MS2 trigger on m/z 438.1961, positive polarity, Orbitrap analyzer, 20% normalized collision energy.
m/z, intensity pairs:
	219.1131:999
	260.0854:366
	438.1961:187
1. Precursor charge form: [M+H]+
2. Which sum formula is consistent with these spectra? C23H27N5O2S
3. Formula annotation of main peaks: 260.0854 C13H14N3OS+; 219.1131 C12H15N2O2+
4. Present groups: amide, aniline nitrogen, thioether, benzene ring, morpholine
5. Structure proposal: CCn1c(Cc2ccccc2)nnc1SCC(=O)Nc1ccccc1N1CCOCC1
